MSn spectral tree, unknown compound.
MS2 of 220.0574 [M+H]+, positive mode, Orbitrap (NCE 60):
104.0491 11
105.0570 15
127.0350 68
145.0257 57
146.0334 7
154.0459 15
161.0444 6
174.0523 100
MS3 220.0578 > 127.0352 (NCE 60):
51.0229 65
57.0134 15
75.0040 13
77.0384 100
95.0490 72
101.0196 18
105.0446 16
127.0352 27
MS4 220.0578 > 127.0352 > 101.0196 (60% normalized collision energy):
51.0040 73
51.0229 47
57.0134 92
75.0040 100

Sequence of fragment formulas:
C9H9F3NO2+ -(C2H4FNO2)-> C7H5F2+ -(C2H2)-> C5H3F2+
Q: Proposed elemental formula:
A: C9H8F3NO2
Q: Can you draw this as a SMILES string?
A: O=C(O)CNc1cccc(C(F)(F)F)c1
